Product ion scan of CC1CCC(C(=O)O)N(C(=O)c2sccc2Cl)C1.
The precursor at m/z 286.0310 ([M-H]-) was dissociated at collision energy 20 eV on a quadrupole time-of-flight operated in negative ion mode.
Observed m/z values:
116.957 33
168.066 27
206.065 100
286.031 88
